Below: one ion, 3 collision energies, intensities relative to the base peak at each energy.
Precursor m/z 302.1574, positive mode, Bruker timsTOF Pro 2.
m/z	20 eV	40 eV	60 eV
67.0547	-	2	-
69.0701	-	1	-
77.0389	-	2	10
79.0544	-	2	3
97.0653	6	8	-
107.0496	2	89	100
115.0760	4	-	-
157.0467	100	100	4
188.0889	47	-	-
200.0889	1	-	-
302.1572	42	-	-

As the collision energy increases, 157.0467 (C8H7F2O+) gives way to 107.0496 (C7H7O+) as the dominant ion.
adduct	[M+H]+
fragments	188.0889 C9H12F2NO+; 157.0467 C8H7F2O+; 107.0496 C7H7O+; 77.0389 C6H5+
formula	C15H21F2NO3
smiles	CN(Cc1ccc(OC(F)F)cc1)C1(CO)CCOCC1
